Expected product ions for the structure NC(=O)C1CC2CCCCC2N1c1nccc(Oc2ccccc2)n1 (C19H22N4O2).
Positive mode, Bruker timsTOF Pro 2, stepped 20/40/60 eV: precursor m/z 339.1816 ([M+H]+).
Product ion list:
{"msms": [[79.054, 11, "C6H7+"], [81.070, 18, "C6H9+"], [171.056, 12, "C10H7N2O+"], [188.082, 6, "C10H10N3O+"], [200.082, 10, "C11H10N3O+"], [214.098, 19, "C12H12N3O+"], [294.161, 100, "C18H20N3O+"], [322.155, 9, "C19H20N3O2+"], [339.182, 38, "C19H23N4O2+"]]}
CCS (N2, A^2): 177.2
